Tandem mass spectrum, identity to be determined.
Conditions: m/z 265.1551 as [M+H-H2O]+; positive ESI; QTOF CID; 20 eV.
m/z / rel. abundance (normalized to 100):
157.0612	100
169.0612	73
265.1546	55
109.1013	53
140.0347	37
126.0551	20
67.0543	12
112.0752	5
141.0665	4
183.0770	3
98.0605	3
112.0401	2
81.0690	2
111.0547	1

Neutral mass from [M+H-H2O]+: 265.1551 + 17.0033 = 282.1584 Da.
Candidates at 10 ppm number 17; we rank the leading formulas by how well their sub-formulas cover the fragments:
C14H22N2O4 +1.5 ppm, 99%
C12H24F2N2OS +2.3 ppm, 88%
C8H23N6O3P +5.2 ppm, 32%
C11H23FN2O5 -2.5 ppm, 24%
C9H23ClN6O2 +4.6 ppm, 23%
The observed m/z 126.0551 matches C6H8NO2+, which is contained in C14H22N2O4 and absent from C12H24F2N2OS.
C14H22N2O4 explains the most fragment signal, so it is taken as the formula (+1.5 ppm, 5 rings plus double bonds).
Interpretation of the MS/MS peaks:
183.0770 C8H11N2O3+, loss of C6H10
169.0612 C7H9N2O3+, loss of C7H12
157.0612 C6H9N2O3+, loss of C8H12
141.0665 C6H9N2O2+, loss of C8H12O
140.0347 C6H6NO3+, loss of C8H15N
126.0551 C6H8NO2+, loss of C8H13NO
112.0752 C6H10NO+, loss of C8H11NO2
109.1013 C8H13+, loss of C6H8N2O3
67.0543 C5H7+, loss of C9H14N2O3
These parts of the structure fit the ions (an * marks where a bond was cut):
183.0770 *C(*)CNC(=O)c1cc(COC)on1
169.0612 *CNC(=O)c1cc(COC)on1
157.0612 *NC(=O)c1cc(COC)on1
141.0665 *CNC(=O)c1cc(C*)on1
The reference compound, COCc1cc(C(=O)NCC(O)C2CCCCC2)no1, has the formula C14H22N2O4.
